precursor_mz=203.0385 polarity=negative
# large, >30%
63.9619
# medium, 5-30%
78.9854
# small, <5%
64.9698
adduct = [M-H]-
neutral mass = 204.0456
formula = C8H12O4S
groups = carboxylic acid, sulfone
smiles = O=C(O)C12CCC(C1)S(=O)(=O)CC2
instrument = Orbitrap ID-X
collision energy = NCE 60
